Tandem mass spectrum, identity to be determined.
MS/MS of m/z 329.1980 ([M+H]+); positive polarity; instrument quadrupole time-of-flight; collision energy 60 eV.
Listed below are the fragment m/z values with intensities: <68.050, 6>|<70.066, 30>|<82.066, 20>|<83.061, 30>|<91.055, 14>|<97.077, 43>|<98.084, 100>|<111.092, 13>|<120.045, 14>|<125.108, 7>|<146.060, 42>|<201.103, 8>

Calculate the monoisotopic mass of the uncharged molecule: 328.1899
Molecular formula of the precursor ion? C18H25N4O2+
Determine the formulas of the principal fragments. 146.060 C9H8NO+; 98.084 C5H10N2+; 97.077 C5H9N2+; 83.061 C4H7N2+; 70.066 C4H8N+
What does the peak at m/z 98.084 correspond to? C5H10N2+
Identify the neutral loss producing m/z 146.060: C9H17N3O
Formula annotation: C18H24N4O2
Unsaturation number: 9
Functional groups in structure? amide, tertiary amine, nitrile, benzene ring, piperazine
2D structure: N#Cc1ccccc1OCCN1CCN(CC(=O)NC2CC2)CC1
